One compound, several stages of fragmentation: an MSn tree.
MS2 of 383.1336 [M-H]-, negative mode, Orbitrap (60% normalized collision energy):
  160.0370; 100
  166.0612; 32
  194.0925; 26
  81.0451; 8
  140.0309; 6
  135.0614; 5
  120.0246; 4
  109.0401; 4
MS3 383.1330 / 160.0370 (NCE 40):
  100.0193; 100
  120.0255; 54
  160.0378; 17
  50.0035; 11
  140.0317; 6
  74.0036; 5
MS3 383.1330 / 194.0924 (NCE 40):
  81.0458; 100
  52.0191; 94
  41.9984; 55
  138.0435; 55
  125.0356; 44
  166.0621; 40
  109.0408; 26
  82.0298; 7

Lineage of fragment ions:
C17H18F3N4O3-, minus C10H13N3O3 gives C7H5F3N-
Write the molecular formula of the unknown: C17H19F3N4O3
Structure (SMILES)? CN1C(=O)NC2(CCN(CC(=O)Nc3ccccc3C(F)(F)F)CC2)C1=O
